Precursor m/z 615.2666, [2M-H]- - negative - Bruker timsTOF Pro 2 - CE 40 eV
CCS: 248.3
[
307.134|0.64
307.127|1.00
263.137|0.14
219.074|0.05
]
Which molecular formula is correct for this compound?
C15H20N2O5
RDBE:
7
